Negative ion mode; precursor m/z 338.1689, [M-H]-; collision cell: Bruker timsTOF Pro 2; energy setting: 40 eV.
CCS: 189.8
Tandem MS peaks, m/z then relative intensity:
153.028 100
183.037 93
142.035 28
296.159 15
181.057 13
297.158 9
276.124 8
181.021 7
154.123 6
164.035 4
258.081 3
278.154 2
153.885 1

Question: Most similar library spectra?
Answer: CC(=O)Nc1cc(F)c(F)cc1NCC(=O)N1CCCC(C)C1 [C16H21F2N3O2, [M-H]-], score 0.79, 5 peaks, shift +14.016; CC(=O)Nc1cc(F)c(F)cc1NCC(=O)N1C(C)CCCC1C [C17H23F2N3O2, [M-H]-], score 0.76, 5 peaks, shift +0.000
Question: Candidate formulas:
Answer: C10H23F2N9S (-1.0 ppm), C17H23F2N3O2 (+1.0 ppm), C17H26FN3OS (-5.6 ppm), C11H26ClN7O3 (-7.0 ppm), C13H19F2N9 (+8.9 ppm); 32 CHNOPSFCl formulas within 10 ppm
Question: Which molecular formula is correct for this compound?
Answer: C17H23F2N3O2
Question: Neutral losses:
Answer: C2H2O (ketene) to 296.159
Question: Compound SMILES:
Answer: CC(=O)Nc1cc(F)c(F)cc1NCC(=O)NC1CCC(C)CC1
